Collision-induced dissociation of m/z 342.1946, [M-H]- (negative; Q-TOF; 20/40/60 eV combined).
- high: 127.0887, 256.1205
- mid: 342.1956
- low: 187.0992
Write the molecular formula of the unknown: C18H25N5O2
Top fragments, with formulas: 256.1205 C13H14N5O-, 187.0992 C10H11N4-
Key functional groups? amide; alcohol; benzene ring
Give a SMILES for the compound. CC(C)(O)CCn1nnc(C2(NC(=O)c3ccccc3)CCCC2)n1
